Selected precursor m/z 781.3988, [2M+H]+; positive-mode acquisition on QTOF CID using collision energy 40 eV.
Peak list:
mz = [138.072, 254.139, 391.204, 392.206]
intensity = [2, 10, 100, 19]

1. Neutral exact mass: 390.1955
2. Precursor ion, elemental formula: C42H55F2N4O8+
3. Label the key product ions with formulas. 254.139 C13H20NO4+
4. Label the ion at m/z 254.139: C13H20NO4+
5. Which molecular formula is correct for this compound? C21H27FN2O4
6. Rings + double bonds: 9
7. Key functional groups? amide; lactam; benzene ring; aryl fluoride
8. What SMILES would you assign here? N1(c2ccc(C)c(F)c2)CC(C(=O)N2CCOCC3(CCOCC3)C2)CC1=O
